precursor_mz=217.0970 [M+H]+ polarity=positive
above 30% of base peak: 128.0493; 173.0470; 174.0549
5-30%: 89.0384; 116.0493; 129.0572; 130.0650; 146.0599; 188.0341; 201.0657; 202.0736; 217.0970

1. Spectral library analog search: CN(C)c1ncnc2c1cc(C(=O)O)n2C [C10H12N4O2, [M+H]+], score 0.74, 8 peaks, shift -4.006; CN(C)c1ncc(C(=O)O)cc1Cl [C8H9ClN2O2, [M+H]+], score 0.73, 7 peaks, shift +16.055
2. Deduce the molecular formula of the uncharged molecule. C12H12N2O2
3. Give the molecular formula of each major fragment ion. 174.0549 C10H8NO2+; 173.0470 C10H7NO2+; 128.0493 C9H6N+
4. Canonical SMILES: OC(=O)c1cc(N(C)C)nc2ccccc12
5. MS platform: Orbitrap ID-X
6. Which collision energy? NCE 60%
